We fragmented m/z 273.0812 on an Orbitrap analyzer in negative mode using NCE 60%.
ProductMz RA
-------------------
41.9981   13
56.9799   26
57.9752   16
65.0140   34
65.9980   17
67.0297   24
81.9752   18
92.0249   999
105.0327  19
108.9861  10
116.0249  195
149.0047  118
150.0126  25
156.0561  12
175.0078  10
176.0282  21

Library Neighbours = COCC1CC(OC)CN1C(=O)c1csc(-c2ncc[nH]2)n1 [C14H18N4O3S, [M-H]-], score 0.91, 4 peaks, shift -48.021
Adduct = [M-H]-
Formula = C13H14N4OS
Rdbe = 9
Smiles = C=CCN(C(=O)c1csc(-c2cnc[nH]2)n1)C1CC1
